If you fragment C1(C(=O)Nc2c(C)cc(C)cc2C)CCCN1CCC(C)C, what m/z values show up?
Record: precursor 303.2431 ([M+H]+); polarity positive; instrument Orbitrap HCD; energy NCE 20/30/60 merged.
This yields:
70.065 <14> 84.080 <55> 140.143 <100> 303.243 <40>
